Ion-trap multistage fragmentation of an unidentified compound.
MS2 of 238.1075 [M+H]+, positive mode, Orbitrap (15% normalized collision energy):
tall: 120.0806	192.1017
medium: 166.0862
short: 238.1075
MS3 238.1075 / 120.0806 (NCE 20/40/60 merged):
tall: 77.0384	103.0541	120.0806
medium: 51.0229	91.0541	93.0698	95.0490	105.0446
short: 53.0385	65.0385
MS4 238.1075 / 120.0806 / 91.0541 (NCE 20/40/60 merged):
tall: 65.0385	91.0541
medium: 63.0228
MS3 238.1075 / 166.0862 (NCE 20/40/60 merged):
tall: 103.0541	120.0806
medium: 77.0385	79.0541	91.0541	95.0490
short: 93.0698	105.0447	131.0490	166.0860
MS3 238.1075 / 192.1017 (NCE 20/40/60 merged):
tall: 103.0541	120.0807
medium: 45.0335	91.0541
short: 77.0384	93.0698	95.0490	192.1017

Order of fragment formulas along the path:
C12H16NO4+, minus C4H6O4 gives C8H10N+, minus CH3N gives C7H7+
C12H16NO4+, minus C3H4O2 gives C9H12NO2+
C12H16NO4+, minus CH2O2 gives C11H14NO2+
formula: C12H15NO4
class: Organic acids and derivatives > Carboxylic acids and derivatives
np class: Amino acids and Peptides; Small peptides; Dipeptides
name: N-lactoyl-phenylalanine
smiles: CC(O)C(=O)NC(Cc1ccccc1)C(=O)O
reported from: Mus musculus, Homo sapiens, Equus ferus, Equus caballus
